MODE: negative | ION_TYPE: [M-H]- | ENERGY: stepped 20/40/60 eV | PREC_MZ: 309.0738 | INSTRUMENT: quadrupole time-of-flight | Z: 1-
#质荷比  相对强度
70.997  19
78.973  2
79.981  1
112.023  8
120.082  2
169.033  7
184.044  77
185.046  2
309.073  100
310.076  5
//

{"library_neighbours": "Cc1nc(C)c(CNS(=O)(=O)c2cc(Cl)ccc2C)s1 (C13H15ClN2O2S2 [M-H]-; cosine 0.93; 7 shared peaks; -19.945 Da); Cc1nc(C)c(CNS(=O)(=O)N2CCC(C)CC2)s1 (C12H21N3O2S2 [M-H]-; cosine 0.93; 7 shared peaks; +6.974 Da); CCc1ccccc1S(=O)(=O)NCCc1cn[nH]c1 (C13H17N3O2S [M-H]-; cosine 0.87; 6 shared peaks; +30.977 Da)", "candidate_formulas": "C14H18N2O2S2 (+0.3 ppm), C10H14F3N4O2P (+1.4 ppm), C13H23ClO2S2 (-5.6 ppm); 67 CHNOPSFCl formulas within 10 ppm", "formula": "C14H18N2O2S2", "fragments": "184.044 C8H10NO2S-, 169.033 C8H9O2S-, 112.023 C5H6NS-", "smiles": "Cc1ccc(C)c(S(=O)(=O)NCc2sc(C)nc2C)c1"}
